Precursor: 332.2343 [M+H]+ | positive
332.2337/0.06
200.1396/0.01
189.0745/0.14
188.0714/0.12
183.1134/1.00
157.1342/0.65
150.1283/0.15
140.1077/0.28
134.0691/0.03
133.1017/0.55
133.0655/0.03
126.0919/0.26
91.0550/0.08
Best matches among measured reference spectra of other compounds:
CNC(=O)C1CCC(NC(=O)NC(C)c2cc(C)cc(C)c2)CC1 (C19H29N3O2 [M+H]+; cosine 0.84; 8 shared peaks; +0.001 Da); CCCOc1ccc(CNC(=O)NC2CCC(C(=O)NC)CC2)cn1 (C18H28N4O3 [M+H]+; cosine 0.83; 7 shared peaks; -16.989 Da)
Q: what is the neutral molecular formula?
C19H29N3O2
Top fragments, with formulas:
183.1134 C9H15N2O2+, 157.1342 C8H17N2O+, 133.1017 C10H13+
Which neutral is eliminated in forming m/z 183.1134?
C10H15N
SMILES:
CNC(=O)C1CCC(NC(=O)NC(c2ccccc2)C(C)C)CC1
What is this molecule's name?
N-methyl-4-{[(2-methyl-1-phenylpropyl)carbamoyl]amino}cyclohexane-1-carboxamide
Which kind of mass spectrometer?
Bruker timsTOF Pro 2
CE:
20 eV
Collision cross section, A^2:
182.7
